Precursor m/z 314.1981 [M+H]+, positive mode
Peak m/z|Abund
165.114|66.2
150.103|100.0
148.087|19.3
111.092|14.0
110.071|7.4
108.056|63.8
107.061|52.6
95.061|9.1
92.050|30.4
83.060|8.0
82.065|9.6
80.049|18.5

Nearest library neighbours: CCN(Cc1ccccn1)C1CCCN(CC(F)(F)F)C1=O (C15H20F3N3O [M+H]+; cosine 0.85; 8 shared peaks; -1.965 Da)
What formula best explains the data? C17H23N5O
Which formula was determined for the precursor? C17H24N5O+
Exercise: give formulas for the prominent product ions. 165.114 C8H13N4+, 150.103 C8H12N3+, 148.087 C8H10N3+, 111.092 C6H11N2+, 108.056 C5H6N3+, 107.061 C6H7N2+, 92.050 C6H6N+, 80.049 C5H6N+
Give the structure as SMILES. CCN(Cc1ccccn1)C1CCCN(c2cnn(C)c2)C1=O
Instrument: Bruker timsTOF Pro 2
CE: 60 eV
Collision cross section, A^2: 175.4
